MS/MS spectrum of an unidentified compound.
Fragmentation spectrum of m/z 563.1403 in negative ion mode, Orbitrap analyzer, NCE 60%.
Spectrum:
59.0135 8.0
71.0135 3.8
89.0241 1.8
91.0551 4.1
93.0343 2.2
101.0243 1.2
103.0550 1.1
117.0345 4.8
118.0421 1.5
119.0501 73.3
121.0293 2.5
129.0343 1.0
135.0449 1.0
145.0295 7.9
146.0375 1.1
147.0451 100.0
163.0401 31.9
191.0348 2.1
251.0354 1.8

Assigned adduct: [M+HCOO]-. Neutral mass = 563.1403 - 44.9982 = 518.1421 Da.
5 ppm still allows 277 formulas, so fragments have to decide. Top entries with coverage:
C15H24F2N6O12 +0.1 ppm, 100%
C21H30F4O6S2 +0.2 ppm, 100%
C23H28F2O9S -0.2 ppm, 100%
C25H26O12 -0.6 ppm, 100%
Coverage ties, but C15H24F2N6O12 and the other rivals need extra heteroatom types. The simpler C25H26O12 is right (-0.6 ppm; RDBE 13).
Fragment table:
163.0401 C9H7O3-, loss of C17H20O11; coumarate
147.0451 C9H7O2-, loss of C17H20O12
145.0295 C9H5O2-, loss of C17H22O12
119.0501 C8H7O-, loss of C18H20O13
117.0345 C8H5O-, loss of C18H22O13
91.0551 C7H7-, loss of C19H20O14
59.0135 C2H3O2-, loss of C24H24O12; acetate or sugar cross-ring ion
Biosynthetic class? Terpenoids; Monoterpenoids
Name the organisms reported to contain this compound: Daphniphyllum himalense, Daphniphyllum himalaense, Daphniphyllum angustifolium
The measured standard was 10-O-Coumaroyl-10-O-deacetylasperuloside (C25H26O12), SMILES C(OC(=O)C=Cc1ccc(O)cc1)C1=CC2OC(=O)C3=COC(OC4OC(CO)C(O)C(O)C4O)C1C32.
